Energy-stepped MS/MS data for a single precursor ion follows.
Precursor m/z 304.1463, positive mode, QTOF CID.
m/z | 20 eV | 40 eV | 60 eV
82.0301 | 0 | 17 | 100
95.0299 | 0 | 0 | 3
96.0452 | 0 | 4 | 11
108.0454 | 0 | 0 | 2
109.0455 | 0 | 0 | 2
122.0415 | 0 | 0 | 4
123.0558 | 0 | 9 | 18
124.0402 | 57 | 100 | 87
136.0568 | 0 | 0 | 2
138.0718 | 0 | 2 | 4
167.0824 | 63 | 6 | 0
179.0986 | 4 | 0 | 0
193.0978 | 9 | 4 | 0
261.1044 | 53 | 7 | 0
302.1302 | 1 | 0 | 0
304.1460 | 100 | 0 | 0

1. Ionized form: [M+H]+
2. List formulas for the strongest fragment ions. 261.1044 C14H14FN2O2+, 167.0824 C8H11N2O2+, 124.0402 C6H6NO2+, 123.0558 C6H7N2O+
3. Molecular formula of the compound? C16H18FN3O2
4. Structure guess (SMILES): Cc1nc(C(=O)N2CCN(c3ccc(F)cc3)CC2)c(C)o1
